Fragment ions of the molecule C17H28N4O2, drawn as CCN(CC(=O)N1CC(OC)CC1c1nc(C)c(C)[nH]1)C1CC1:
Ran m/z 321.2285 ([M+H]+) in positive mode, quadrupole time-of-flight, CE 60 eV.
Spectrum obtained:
> 190.098 45 (C10H12N3O+)
> 147.092 857 (C9H11N2+)
> 146.085 73 (C9H10N2+)
> 145.076 34 (C9H9N2+)
> 137.071 38 (C7H9N2O+)
> 135.093 74 (C8H11N2+)
> 134.084 76 (C8H10N2+)
> 132.069 163 (C8H8N2+)
> 131.061 97 (C8H7N2+)
> 123.092 42 (C7H11N2+)
> 121.077 33 (C7H9N2+)
> 109.076 232 (C6H9N2+)
> 98.097 999 (C6H12N+)
> 97.076 105 (C5H9N2+)
> 80.050 53 (C5H6N+)
> 70.065 76 (C4H8N+)
CCS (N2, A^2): 176.4
